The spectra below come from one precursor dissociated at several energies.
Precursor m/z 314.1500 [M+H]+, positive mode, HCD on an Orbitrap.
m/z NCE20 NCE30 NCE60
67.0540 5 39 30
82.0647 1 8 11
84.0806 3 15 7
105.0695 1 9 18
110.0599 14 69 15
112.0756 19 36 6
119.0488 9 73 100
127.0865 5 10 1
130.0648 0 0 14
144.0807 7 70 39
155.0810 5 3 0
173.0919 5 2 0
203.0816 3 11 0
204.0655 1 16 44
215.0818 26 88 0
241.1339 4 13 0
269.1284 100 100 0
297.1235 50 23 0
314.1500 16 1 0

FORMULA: C17H19N3O3
SMILES: C1CN(C(=O)c2cc(-c3ccc(C)cc3)on2)CCC1C(N)=O
